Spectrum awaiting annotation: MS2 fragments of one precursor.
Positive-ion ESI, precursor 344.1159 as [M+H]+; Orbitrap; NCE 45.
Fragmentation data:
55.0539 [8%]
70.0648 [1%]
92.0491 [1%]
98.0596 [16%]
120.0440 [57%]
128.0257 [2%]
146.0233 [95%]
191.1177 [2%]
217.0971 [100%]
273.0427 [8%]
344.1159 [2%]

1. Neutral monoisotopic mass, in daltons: 343.1088
2. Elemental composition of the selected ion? C18H19ClN3O2+
3. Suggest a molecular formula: C18H18ClN3O2
4. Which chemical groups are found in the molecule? amide, urea, benzene ring, pyrrolidine, aryl chloride
5. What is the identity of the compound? N-(3-chlorophenyl)-N'-[4-(1-pyrrolidinylcarbonyl)phenyl]urea
6. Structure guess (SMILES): O=C(Nc1ccc(C(=O)N2CCCC2)cc1)Nc1cccc(Cl)c1
